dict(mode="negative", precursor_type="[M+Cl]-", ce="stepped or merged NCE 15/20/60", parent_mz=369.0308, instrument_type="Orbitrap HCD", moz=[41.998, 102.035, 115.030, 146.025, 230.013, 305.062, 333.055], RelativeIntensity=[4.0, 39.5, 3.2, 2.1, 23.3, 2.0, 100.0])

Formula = C18H11ClN4O
Smiles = N#Cc1ccc(C(=O)Nc2cnc(-c3cccc(Cl)c3)nc2)cc1
Name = N-[2-(3-chlorophenyl)pyrimidin-5-yl]-4-cyanobenzamide
